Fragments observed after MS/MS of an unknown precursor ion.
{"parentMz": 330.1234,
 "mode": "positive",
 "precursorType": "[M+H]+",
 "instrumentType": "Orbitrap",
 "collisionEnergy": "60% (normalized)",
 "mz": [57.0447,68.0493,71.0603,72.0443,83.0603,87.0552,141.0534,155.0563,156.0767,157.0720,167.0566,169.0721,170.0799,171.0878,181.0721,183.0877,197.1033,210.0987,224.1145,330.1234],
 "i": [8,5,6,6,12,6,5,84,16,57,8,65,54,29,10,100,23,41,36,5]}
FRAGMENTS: 183.0877 C7H11N4O2+; 169.0721 C6H9N4O2+; 155.0563 C5H7N4O2+
FORMULA: C12H19N5O4S
RDBE: 6
GROUPS: methoxy; aniline nitrogen; sulfonamide; piperazine
SMILES: COc1nc(OC)nc(N2CCN(S(=O)(=O)C3CC3)CC2)n1
